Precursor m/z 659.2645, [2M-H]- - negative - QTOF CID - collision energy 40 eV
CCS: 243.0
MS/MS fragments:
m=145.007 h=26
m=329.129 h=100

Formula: C13H22N4O4S
Precursor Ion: C26H43N8O8S2-
Fragments: 145.007 C4H5N2O2S-
Smiles: c1(S(=O)(=O)NCC(=O)NCC2(O)CCCCC2)cnn(C)c1
